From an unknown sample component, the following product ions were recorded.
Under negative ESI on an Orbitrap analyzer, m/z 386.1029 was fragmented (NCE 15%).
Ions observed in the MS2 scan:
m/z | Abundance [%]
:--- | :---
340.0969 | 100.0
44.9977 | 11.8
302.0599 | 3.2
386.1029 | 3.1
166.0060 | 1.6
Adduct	[M+HCOO]-
Formula	C17H16ClN5O
Smiles	Clc1cccc(CNC(=O)NCc2ccnc(-n3ccnc3)c2)c1
